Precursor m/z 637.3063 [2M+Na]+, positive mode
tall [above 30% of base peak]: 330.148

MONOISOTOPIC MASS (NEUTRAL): 307.1584
Formula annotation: C17H22FNO3
Formula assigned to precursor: C34H44F2N2NaO6+
Q: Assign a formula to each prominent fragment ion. 330.148 C17H22FNNaO3+
Instrument: Bruker timsTOF Pro 2
Which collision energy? 20 eV
CCS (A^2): 242.7
